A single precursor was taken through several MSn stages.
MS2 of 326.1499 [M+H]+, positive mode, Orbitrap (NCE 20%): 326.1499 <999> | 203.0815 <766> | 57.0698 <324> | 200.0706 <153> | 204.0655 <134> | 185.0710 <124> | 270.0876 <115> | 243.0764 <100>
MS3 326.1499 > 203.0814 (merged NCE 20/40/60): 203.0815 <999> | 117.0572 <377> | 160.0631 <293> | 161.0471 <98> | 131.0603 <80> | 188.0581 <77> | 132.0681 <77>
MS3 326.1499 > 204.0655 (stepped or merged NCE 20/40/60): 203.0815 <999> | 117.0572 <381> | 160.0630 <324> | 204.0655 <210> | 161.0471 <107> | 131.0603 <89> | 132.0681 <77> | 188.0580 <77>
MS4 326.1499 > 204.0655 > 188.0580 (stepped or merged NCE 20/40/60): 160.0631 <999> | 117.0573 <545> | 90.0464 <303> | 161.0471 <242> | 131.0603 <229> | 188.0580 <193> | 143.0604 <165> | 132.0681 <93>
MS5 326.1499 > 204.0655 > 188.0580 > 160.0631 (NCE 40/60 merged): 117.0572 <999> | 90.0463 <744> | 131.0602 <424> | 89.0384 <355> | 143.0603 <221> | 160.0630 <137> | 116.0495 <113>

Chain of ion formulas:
C18H20N3O3+ -(C7H9NO)-> C11H11N2O2+
formula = C18H19N3O3
smiles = CC(C)(C)c1cc(NC(=O)c2ccnc3ccc(OC)cc23)on1
